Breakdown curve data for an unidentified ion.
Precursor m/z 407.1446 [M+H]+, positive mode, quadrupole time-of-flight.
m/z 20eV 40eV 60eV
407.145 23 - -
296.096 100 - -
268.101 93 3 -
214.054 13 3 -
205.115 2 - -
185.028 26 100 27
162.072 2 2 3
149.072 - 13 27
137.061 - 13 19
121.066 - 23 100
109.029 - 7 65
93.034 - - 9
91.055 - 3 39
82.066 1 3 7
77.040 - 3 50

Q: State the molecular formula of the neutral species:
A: C20H23FN2O4S
Q: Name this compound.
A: 1-(4-ethoxybenzenesulfonyl)-N-(4-fluorophenyl)piperidine-4-carboxamide
Q: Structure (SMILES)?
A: CCOc1ccc(S(=O)(=O)N2CCC(C(=O)Nc3ccc(F)cc3)CC2)cc1
